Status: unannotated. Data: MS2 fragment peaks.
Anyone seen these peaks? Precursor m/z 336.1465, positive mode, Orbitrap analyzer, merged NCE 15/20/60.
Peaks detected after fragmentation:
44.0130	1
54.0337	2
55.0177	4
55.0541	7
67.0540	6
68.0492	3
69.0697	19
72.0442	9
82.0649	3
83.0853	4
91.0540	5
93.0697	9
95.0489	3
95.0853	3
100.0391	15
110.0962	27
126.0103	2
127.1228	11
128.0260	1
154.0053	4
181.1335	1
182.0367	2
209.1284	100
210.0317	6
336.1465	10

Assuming [M+H]+, subtracting the adduct gives 336.1465 - 1.0073 = 335.1392 Da for the neutral.
My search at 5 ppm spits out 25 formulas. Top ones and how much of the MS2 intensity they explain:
C16H22N3O3P -2.0 ppm, 97%
C17H22ClN3O2 -2.5 ppm, 100%
C12H19F2N5O4 -3.8 ppm, 99%
Preferred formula C17H22ClN3O2 -- -2.5 ppm, RDBE 8, strongest fragment support.
Top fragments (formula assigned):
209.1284 C11H17N2O2+, loss of C6H6ClN
127.1228 C7H15N2+, loss of C10H8ClNO2
110.0962 C7H12N+, loss of C10H11ClN2O2
100.0391 C4H6NO2+, loss of C13H17ClN2
69.0697 C5H9+, loss of C12H14ClN3O2
The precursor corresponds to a C17H22ClN3O2 species with structure C(=O)(CCC(=O)NN=C1CCCC1CC)Nc1ccccc1Cl.
